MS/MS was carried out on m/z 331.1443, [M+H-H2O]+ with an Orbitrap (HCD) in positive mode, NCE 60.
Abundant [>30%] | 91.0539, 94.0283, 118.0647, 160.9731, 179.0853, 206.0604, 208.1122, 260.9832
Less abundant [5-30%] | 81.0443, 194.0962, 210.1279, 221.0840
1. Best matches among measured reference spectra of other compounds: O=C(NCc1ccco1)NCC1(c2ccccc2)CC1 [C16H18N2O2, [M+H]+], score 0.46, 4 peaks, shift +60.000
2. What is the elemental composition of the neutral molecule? C21H20N2O3
3. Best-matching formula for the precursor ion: C21H19N2O2+
4. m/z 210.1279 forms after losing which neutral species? C6H3NO2
